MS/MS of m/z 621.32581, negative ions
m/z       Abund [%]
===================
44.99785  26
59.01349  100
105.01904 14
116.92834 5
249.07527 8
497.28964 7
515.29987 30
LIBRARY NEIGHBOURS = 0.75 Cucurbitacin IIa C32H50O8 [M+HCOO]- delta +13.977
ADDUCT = [M+HCOO]-
NEUTRAL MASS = 576.3298
CANDIDATE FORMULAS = C21H50ClN8O6P (-0.6 ppm), C32H48O9 (-3.9 ppm), C28H44F4N4O4 (-3.9 ppm); 146 CHNOPSFCl formulas within 5 ppm
FORMULA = C32H48O9
PRECURSOR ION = C33H49O11-
FRAGMENTS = 515.29987 C30H43O7-, 59.01349 C2H3O2-, 44.99785 CHO2-
NP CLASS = Terpenoids; Steroids
SMILES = COC1CC(OC2CCC3(C)C(CCC4C3CCC3(C)C(C5=CC(=O)OC5)C(OC(C)=O)CC43O)C2)OC(C)C1O
MAIN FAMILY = Apocynaceae
INSTRUMENT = Orbitrap ID-X
COLLISION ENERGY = NCE 15
